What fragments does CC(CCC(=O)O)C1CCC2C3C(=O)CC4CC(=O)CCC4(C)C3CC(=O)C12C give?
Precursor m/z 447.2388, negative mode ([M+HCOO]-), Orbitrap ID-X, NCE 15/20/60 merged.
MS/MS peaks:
"mz","INTENSITY"
"44.9977","7"
"69.0341","4"
"71.0497","2"
"109.0654","3"
"147.0810","3"
"205.1592","2"
"215.1430","7"
"249.1484","16"
"269.1898","3"
"313.1793","2"
"331.1895","6"
"401.2315","100"
